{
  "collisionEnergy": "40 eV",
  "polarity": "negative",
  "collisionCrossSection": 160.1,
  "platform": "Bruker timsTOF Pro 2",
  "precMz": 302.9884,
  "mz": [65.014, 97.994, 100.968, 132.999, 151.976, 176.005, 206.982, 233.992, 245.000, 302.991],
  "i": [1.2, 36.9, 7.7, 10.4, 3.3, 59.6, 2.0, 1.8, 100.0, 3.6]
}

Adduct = [M-H]-
Candidate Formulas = C7H4F4N2O7 (+0.7 ppm), C11H7F3N2OS2 (+1.6 ppm), C6H11ClFN4O3PS (-1.7 ppm), C8H15Cl2N2O2PS (-4.0 ppm), C10H9O9P (-9.0 ppm); 75 CHNOPSFCl formulas within 10 ppm
Formula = C11H7F3N2OS2
Fragments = 132.999 C7H3NS-; 100.968 CF3S-; 97.994 C3H2N2S-
Rdbe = 8
Smiles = n1ccsc1NC(=O)c1ccc(SC(F)(F)F)cc1
